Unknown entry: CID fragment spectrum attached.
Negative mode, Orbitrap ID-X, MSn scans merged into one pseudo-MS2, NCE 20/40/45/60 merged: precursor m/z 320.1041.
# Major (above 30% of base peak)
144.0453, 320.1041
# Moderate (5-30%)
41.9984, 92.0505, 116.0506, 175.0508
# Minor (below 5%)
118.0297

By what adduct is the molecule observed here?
[M-H]-
Elemental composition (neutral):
C18H15N3O3
Structure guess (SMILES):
CNC(=O)c1cccc(NC(=O)c2cc3ccccc3[nH]c2=O)c1
